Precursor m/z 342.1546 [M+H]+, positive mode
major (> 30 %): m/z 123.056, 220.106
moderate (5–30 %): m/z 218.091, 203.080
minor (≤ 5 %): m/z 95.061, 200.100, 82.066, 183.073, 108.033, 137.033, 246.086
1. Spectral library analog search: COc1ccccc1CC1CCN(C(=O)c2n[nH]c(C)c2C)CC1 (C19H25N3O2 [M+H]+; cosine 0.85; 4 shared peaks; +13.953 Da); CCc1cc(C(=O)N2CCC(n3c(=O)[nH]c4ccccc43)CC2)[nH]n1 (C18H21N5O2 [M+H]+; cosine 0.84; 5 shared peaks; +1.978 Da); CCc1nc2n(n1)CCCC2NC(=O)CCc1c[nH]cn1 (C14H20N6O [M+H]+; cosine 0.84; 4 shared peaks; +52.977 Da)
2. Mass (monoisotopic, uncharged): 341.1463
3. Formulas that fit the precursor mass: C17H22ClF2N3 (+0.9 ppm), C14H23ClF3N3O (-2.5 ppm), C10H24N5O6P (+2.6 ppm), C15H18F3N5O (+2.9 ppm), C14H22F3NO5 (+6.8 ppm); 42 CHNOPSFCl formulas within 10 ppm
4. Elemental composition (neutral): C15H18F3N5O
5. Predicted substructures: amide; piperidine; imidazole; pyrazole; trifluoromethyl
6. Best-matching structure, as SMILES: CCc1[nH]ncc1C(=O)N1CCC(c2ncc(C(F)(F)F)[nH]2)CC1
7. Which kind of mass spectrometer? Bruker timsTOF Pro 2
8. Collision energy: 40 eV
9. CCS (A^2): 174.6
